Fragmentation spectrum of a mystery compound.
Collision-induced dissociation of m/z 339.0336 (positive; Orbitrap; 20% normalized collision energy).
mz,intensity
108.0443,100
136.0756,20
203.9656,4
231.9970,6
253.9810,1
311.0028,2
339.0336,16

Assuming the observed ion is [M+H]+, M is 339.0336 - 1.0073 = 338.0263 Da.
The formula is C14H15BrN2O3 (-0.8 ppm, RDBE 8).
MS2 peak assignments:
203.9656 C6H7BrNO2+, loss of C8H9NO
136.0756 C8H10NO+, loss of C6H6BrNO2
108.0443 C6H6NO+, loss of C8H10BrNO2
Matched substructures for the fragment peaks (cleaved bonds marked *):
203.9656 *N(C)C(=O)c1ccc(Br)o1
136.0756 *Cc1cccnc1OCC
Final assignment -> 5-BROMO-N-[(2-ETHOXYPYRIDIN-3-YL)METHYL]-N-METHYLFURAN-2-CARBOXAMIDE, C14H15BrN2O3, CN(Cc1cccnc1OCC)C(=O)c1ccc(Br)o1
